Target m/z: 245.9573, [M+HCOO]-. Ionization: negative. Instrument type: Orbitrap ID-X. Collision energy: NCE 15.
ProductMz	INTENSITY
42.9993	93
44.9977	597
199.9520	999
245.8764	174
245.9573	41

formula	C5H5BBrNO2
precursor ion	C6H6BBrNO4-
fragments	199.9520 C5H4BBrNO2-; 42.9993 BO2-
neutral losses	CH2O2 (formic acid from the adduct) to 199.9520
smiles	OB(O)c1ccc(Br)nc1
